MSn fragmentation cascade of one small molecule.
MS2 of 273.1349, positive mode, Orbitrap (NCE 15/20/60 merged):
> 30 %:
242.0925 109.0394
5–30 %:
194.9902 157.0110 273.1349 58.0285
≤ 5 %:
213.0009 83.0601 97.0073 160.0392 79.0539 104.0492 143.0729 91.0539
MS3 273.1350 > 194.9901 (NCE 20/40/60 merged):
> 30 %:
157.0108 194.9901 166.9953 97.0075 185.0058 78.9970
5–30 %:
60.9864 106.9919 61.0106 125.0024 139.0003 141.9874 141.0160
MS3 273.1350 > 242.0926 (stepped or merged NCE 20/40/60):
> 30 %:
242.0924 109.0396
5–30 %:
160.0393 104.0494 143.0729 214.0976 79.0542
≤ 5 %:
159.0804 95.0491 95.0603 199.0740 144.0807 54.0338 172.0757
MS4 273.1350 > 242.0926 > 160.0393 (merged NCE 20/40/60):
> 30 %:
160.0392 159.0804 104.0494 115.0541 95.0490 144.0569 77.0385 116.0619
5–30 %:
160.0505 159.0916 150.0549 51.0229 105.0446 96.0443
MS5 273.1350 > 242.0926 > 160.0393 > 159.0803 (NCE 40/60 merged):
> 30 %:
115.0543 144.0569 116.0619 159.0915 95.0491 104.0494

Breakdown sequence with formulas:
C14H17N4O2+ -(CH5N)-> C13H12N3O2+ -(C4H6N2)-> C9H6NO2+
1. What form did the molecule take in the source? [M+H]+
2. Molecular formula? C14H16N4O2
3. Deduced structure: CNC(=O)c1ccc(C)c(NC(=O)c2ccnn2C)c1
4. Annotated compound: 1-methyl-N-[2-methyl-5-(methylcarbamoyl)phenyl]-1H-pyrazole-5-carboxamide
